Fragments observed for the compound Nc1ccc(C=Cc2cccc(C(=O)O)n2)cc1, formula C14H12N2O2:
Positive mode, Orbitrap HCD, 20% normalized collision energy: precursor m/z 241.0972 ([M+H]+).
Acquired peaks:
30-100%: [195.092 [C13H11N2+]; 241.098 [C14H13N2O2+]]
5-30%: [168.081; 223.087 [C14H11N2O+]]
0-5%: [169.076; 213.103 [C13H13N2O+]]
